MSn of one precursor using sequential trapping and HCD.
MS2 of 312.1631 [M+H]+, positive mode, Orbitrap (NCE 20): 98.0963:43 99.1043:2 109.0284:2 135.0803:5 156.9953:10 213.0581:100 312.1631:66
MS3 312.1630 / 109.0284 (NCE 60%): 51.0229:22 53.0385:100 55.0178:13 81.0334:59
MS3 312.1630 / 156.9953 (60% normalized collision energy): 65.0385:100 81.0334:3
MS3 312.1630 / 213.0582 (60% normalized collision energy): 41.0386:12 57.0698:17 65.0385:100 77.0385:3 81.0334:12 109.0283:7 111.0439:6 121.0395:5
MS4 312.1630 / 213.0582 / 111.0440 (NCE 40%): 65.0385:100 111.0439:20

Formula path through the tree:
C16H26NO3S+, minus C10H21N gives C6H5O3S+
C16H26NO3S+, minus C6H13N gives C10H13O3S+
Q: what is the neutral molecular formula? C16H25NO3S
Write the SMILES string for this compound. CCCCOc1ccc(S(=O)(=O)N2CCCCCC2)cc1
Chemical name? 1-((4-butoxyphenyl)sulfonyl)azepane
